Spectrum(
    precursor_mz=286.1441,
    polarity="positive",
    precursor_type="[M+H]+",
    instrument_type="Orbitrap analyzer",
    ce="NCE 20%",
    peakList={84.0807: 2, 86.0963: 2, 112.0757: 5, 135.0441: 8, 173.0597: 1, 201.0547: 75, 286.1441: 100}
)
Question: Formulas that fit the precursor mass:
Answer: C9H21ClFN5O2 (+0.1 ppm), C17H19NO3 (+1.2 ppm), C7H17F2N7O3 (+2.6 ppm), C9H23N3O5S (+3.4 ppm); 13 CHNOPSFCl formulas within 5 ppm
Question: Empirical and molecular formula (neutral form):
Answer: C17H19NO3
Question: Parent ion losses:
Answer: C5H11N (piperidine) to 201.0547
Question: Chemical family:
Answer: Alkaloids and derivatives
Question: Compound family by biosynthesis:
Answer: Alkaloids; Lysine alkaloids
Question: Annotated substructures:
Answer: amide, benzene ring, piperidine
Question: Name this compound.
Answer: piperine
Question: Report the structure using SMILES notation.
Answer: O=C(C=CC=Cc1ccc2c(c1)OCO2)N1CCCCC1
Question: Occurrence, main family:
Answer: Piperaceae
